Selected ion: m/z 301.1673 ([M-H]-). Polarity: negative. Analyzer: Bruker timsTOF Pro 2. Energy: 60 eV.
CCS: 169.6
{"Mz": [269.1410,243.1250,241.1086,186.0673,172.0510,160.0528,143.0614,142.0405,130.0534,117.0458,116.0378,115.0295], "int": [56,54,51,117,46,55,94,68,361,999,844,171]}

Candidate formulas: C8H24ClFN8O (0.0 ppm), C16H22N4O2 (+1.0 ppm), C9H22N10S (-1.3 ppm), C11H23ClN8 (+3.8 ppm); 17 CHNOPSFCl formulas within 10 ppm
Molecular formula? C16H22N4O2
Can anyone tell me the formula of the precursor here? C16H21N4O2-
Compound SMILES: CC(CO)N1CCCN(C(=O)c2cccc3[nH]cnc23)CC1
